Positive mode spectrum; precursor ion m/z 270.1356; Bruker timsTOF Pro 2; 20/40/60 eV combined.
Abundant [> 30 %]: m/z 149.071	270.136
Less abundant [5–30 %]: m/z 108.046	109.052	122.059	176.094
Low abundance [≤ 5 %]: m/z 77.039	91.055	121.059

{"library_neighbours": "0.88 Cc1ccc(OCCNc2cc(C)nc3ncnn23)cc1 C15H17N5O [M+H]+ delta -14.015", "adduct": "[M+H]+", "neutral_mass": "269.1277", "formula": "C14H15N5O", "precursor_ion": "C14H16N5O+", "diagnostic_ions": "77.039 = phenyl", "groups": "benzene ring, pyrimidine", "smiles": "c1ccccc1OCCNc1cc(C)nc2ncnn12"}
